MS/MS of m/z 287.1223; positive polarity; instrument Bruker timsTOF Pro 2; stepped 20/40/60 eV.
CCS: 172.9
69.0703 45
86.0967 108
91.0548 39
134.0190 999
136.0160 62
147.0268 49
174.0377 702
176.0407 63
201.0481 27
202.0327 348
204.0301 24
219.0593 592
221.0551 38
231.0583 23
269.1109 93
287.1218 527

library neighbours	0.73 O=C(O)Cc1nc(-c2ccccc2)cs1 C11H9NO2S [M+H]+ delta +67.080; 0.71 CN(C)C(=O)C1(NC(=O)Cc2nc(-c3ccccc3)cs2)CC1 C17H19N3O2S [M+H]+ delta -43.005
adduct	[M+H]+
neutral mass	286.1140
candidate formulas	C12H21ClF2O3 (+1.0 ppm), C16H18N2OS (+3.6 ppm), C15H20ClFO2 (+5.0 ppm), C10H18ClF3N4 (-7.6 ppm); 32 CHNOPSFCl formulas within 10 ppm
formula	C16H18N2OS
neutral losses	H2O (water) to 269.1109
smiles	CC1(CNC(=O)Cc2nc(-c3ccccc3)cs2)CC1
